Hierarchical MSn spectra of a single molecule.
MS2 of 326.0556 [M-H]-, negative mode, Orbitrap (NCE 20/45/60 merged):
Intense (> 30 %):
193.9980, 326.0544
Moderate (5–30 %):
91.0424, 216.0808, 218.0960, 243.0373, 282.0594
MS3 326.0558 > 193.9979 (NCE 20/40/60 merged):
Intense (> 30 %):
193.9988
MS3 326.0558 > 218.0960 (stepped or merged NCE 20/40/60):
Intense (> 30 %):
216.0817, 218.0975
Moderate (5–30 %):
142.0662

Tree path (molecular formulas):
C16H12ClF3NO- -(C9H8O)-> C7H4ClF3N-
FORMULA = C16H13ClF3NO
SMILES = O=C(CCc1ccccc1)Nc1cc(C(F)(F)F)ccc1Cl
